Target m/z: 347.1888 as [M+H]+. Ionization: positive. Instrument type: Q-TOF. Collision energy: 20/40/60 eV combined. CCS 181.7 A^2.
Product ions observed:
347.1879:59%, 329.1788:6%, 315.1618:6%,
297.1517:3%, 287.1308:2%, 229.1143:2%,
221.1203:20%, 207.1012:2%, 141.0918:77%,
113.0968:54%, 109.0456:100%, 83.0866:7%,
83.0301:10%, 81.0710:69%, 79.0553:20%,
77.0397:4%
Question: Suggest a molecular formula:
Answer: C18H23FN4O2
Question: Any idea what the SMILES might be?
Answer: COCCC1(C(=O)Nc2nnn(Cc3ccccc3F)c2C)CCC1
